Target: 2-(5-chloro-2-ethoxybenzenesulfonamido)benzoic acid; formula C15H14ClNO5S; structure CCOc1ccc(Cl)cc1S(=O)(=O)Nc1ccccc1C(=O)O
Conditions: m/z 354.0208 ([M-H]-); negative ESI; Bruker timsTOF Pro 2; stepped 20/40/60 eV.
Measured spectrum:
faint (up to 5%): [164.051 180.045 181.053 189.949 [C6H3ClO3S-] 279.985 [C12H7ClNO3S-]]
moderate (5 to 30%): [91.042 [C6H5N-] 92.051 [C6H6N-] 125.988 126.996 [C6H4ClO-] 141.983 200.028 216.022 217.030 218.037 263.990 [C12H7ClNO2S-] 282.001 [C12H9ClNO3S-] 310.032 [C14H13ClNO3S-]]
intense (over 30%): [354.021 [C15H13ClNO5S-]]
